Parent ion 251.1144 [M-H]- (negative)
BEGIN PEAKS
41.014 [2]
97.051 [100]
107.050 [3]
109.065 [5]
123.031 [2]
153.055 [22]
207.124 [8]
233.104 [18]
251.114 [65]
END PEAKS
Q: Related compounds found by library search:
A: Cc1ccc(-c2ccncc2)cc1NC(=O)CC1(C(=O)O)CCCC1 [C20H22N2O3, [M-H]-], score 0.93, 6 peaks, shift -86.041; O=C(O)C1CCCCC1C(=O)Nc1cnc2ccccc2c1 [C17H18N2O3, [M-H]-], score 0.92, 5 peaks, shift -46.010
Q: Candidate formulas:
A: C11H24O2S2 (-0.4 ppm), C9H18F2N4S (-1.4 ppm), C11H16N4O3 (-2.2 ppm), C10H20O7 (+3.1 ppm), C11H19ClF2N2 (+4.7 ppm); 6 CHNOPSFCl formulas within 5 ppm
Q: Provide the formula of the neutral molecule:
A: C11H16N4O3
Q: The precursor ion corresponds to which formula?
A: C11H15N4O3-
Q: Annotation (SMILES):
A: C1(C(=O)Nc2n[nH]c(C)n2)CCCC(C(=O)O)C1
Q: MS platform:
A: Orbitrap ID-X
Q: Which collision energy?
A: stepped or merged NCE 20/30/60
